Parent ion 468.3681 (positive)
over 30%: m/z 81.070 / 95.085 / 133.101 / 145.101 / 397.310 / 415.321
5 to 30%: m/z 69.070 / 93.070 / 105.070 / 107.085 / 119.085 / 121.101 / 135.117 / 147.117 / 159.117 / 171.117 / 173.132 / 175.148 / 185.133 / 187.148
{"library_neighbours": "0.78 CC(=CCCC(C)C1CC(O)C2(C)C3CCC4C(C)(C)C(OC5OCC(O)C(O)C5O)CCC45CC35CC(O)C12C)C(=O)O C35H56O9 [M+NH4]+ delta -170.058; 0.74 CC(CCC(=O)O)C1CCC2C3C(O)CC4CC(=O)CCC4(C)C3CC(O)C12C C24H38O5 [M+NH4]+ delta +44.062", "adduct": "[M+NH4]+", "neutral_mass": "450.3345", "candidate_formulas": "C25H48F2O2S (-0.1 ppm), C27H46O5 (-0.6 ppm), C20H46N6O3S (-2.1 ppm), C18H40F2N10O (-2.6 ppm), C24H47FO6 (-3.1 ppm); 15 CHNOPSFCl formulas within 5 ppm", "formula": "C27H46O5", "fragments": "415.321 C27H43O3+; 397.310 C27H41O2+; 133.101 C10H13+; 95.085 C7H11+; 81.070 C6H9+", "smiles": "CCC1C(O)C2C(CC(O)C3(C)C(C(C)CC(C)C(=O)O)CCC23)C2(C)CCC(O)CC12", "instrument": "Orbitrap ID-X", "collision_energy": "merged NCE 15/20/60"}
